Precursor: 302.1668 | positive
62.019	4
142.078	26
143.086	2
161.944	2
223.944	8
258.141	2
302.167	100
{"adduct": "[M+H]+", "candidate_formulas": "C17H20FN3O (+1.6 ppm), C14H21F2N3O2 (-2.2 ppm), C9H24FN5O3S (+3.8 ppm), C15H25FNO2P (-3.9 ppm), C7H21F2N9S (-4.5 ppm); 9 CHNOPSFCl formulas within 5 ppm", "formula": "C17H20FN3O", "fragments": "142.078 C6H9FN3+", "smiles": "CCc1ncnc(NCC2(c3ccccc3)CC(O)C2)c1F", "name": "(1s,3s)-3-{[(6-ethyl-5-fluoropyrimidin-4-yl)amino]methyl}-3-phenylcyclobutan-1-ol", "instrument": "Orbitrap ID-X", "collision_energy": "20% (normalized)"}
